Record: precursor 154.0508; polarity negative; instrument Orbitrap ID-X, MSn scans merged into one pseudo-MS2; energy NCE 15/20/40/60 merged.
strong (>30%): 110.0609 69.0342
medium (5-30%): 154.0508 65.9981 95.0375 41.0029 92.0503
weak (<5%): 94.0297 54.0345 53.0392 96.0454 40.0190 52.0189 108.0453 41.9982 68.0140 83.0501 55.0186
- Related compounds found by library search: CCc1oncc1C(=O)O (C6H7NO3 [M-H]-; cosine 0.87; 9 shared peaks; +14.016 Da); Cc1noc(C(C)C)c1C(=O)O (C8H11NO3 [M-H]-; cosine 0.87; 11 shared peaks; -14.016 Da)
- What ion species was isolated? [M-H]-
- Formula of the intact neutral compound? C7H9NO3
- Molecular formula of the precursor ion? C7H8NO3-
- Compound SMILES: CCc1onc(C)c1C(=O)O
